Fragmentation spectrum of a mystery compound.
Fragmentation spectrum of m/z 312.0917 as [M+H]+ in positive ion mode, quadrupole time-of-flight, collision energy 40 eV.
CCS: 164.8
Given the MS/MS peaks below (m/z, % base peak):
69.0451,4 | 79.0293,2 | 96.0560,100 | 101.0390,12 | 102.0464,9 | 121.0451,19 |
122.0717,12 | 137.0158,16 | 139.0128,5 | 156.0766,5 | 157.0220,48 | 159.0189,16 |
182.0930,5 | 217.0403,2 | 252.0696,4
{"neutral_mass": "311.0837", "precursor_ion": "C14H16ClFN3O2+", "fragments": "157.0220 C8H7ClF+, 137.0158 C8H6Cl+, 121.0451 C8H6F+, 101.0390 C8H5+, 96.0560 C4H6N3+", "formula": "C14H15ClFN3O2", "rdbe": "8", "groups": "ester, methoxy, aniline nitrogen, benzene ring, pyrazole, aryl fluoride, aryl chloride", "smiles": "COC(=O)Cn1ccc(NC(C)c2cccc(Cl)c2F)n1"}
